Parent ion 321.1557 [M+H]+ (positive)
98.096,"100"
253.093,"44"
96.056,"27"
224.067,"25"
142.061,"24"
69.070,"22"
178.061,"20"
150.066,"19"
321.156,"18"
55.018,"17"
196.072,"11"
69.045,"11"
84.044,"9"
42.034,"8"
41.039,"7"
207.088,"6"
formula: C15H20N4O4
groups: carboxylic acid, amide, lactam, pyrazole
smiles: O=C(O)Cn1cc(NC(=O)C2CC(=O)N(C3CCCC3)C2)cn1
instrument: Orbitrap ID-X, MSn scans merged into one pseudo-MS2
collision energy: stepped or merged NCE 20/30/40/60
